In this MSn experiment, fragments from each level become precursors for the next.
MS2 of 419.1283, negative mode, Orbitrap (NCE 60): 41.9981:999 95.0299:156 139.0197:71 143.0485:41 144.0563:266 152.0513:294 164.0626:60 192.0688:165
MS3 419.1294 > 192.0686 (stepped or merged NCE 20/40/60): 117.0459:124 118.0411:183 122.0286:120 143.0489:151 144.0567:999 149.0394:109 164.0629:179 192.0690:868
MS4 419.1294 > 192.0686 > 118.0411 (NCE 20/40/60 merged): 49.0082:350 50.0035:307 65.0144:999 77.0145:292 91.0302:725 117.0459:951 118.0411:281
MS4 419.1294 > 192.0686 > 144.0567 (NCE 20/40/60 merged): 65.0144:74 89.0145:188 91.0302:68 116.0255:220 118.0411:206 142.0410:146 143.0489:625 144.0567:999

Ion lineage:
C18H17F2N6O4- -(C10H10FNO4)-> C8H7FN5- -(FHN2)-> C8H6N3-
Question: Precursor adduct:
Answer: [M+HCOO]-
Question: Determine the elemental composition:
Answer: C17H16F2N6O2
Question: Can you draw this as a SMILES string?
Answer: Cc1nnnn1-c1cc(NC(=O)NCC(O)c2ccc(F)cc2)ccc1F
